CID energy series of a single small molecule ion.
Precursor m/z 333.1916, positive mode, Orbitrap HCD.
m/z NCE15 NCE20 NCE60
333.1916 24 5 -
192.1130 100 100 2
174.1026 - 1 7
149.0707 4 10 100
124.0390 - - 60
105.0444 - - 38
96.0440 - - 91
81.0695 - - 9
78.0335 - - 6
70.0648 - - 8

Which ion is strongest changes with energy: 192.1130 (C10H14N3O+) at the low end, 149.0707 (C8H9N2O+) at the high end.
What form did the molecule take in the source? [M+H]+
Formula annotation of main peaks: 192.1130 C10H14N3O+, 149.0707 C8H9N2O+, 124.0390 C6H6NO2+, 105.0444 C6H5N2+, 96.0440 C5H6NO+
Identify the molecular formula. C17H24N4O3
Putative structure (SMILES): O=C(NC1CCC(O)CC1)N1CCN(C(=O)c2ccccn2)CC1
